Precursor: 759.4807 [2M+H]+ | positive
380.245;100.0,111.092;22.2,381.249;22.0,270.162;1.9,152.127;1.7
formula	C22H29N5O
precursor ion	C44H59N10O2+
groups	urea; benzene ring; indole; pyrazole
smiles	CCC(NC(=O)N1CCCn2c(cc3ccccc32)C1)c1c(C)nn(C)c1C
name	N-[1-(1,3,5-trimethyl-1H-pyrazol-4-yl)propyl]-1H,2H,3H,4H,5H-[1,4]diazepino[1,2-a]indole-2-carboxamide
instrument	Bruker timsTOF Pro 2
collision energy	20 eV
ccs	267.4
